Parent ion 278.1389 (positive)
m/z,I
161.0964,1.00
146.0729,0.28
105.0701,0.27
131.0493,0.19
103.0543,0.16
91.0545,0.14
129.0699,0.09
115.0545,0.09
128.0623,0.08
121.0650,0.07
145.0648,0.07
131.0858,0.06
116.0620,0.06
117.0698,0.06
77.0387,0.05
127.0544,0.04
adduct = [M+H]+
formula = C15H19NO4
fragments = 161.0964 C11H13O+; 146.0729 C10H10O+; 131.0493 C9H7O+; 105.0701 C8H9+; 103.0543 C8H7+
rdbe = 7
smiles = COC(=O)CNC(=O)C1(c2ccc(C)c(OC)c2)CC1
instrument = Bruker timsTOF Pro 2
collision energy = stepped 20/40/60 eV
ccs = 167.1
